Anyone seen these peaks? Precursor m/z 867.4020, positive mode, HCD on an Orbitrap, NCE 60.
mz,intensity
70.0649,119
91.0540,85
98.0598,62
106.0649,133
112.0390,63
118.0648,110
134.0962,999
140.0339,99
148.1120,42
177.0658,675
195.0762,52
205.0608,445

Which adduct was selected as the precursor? [M+H]+. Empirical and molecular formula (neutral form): C45H54N8O10. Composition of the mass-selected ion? C45H55N8O10+. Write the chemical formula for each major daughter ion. 134.0962 C9H12N+; 118.0648 C8H8N+; 70.0649 C4H8N+. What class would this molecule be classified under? Depsipeptides. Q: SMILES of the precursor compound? CCC1NC(=O)C(NC(=O)c2ncccc2O)C(C)OC(=O)C(c2ccccc2)NC(=O)C2CC(=O)CCN2C(=O)C(Cc2ccc(N(C)C)cc2)N(C)C(=O)C2CCCN2C1=O. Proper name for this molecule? Pristinamycin IA.
